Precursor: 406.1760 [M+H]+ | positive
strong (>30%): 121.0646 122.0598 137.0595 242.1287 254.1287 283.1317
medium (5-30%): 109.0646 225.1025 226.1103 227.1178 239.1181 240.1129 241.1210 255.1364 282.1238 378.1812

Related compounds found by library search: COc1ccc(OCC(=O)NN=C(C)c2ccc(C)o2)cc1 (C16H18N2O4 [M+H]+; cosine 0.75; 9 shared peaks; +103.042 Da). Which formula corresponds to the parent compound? C23H23N3O4. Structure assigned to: N-[3-cyano-1-(4-methoxyphenyl)-4,5-dimethyl-1H-pyrrol-2-yl]-2-(4-methoxyphenoxy)acetamide. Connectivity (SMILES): COc1ccc(OCC(=O)Nc2c(C#N)c(C)c(C)n2-c2ccc(OC)cc2)cc1. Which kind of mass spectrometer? Orbitrap ID-X. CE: NCE 30%.
